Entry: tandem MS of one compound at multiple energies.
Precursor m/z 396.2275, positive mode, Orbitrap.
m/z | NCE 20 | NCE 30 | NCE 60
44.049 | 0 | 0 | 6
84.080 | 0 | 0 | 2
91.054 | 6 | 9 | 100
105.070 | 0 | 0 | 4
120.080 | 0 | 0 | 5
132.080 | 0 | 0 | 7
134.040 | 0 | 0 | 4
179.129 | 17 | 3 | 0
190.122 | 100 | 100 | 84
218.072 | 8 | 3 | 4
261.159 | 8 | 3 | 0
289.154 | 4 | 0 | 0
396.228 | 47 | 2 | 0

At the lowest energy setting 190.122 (C12H16NO+) is the base peak; at the highest, 91.054 (C7H7+) is.
adduct	[M+H]+
fragments	190.122 C12H16NO+, 91.054 C7H7+
formula	C23H29N3O3
smiles	CC(NC(=O)C(c1ccccc1)N1CCC(O)CC1)C(=O)NCc1ccccc1
